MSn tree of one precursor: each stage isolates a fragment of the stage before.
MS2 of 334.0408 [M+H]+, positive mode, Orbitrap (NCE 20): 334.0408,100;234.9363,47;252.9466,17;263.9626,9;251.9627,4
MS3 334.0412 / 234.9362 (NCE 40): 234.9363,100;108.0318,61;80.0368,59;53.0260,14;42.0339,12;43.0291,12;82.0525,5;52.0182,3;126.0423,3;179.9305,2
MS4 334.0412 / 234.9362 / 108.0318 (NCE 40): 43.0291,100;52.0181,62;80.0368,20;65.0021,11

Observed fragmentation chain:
C11H17IN3O+, minus C6H13N gives C5H4IN2O+, minus I gives C5H4N2O+
Formula: C11H16IN3O
Smiles: N1(C(=O)c2nn(C)cc2I)CCCCC1C
